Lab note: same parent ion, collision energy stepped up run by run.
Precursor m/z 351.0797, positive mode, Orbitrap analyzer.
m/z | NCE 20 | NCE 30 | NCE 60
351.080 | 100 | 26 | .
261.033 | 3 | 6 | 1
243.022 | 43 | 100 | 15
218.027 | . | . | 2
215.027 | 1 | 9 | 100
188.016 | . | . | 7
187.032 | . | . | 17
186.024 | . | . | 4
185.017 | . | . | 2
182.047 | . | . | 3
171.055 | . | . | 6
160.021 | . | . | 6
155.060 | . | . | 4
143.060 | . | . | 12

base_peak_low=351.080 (C19H15N2O3S+); base_peak_high=215.027 (C11H7N2OS+)
Ion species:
[M+H]+
Annotated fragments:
243.022 C12H7N2O2S+; 215.027 C11H7N2OS+; 187.032 C10H7N2S+
Assigned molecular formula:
C19H14N2O3S
Identify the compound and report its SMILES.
Cc1cccc(OC(=O)c2sc3nc(-c4ccco4)ccc3c2N)c1
